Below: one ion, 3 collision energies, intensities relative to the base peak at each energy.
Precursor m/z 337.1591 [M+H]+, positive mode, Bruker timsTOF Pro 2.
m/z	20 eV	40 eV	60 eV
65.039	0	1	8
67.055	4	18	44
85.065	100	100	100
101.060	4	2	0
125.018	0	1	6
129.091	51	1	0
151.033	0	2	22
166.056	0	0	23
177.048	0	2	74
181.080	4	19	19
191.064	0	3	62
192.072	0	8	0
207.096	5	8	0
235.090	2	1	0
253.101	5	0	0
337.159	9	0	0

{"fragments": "191.064 C10H11N2S+; 181.080 C9H13N2S+; 177.048 C9H9N2S+; 166.056 C8H10N2S+; 151.033 C7H7N2S+; 129.091 C7H13O2+; 85.065 C5H9O+; 67.055 C5H7+", "formula": "C17H24N2O3S", "smiles": "CC(OCC1CCCO1)C(=O)Nc1cc(C(C)(C)C)sc1C#N"}
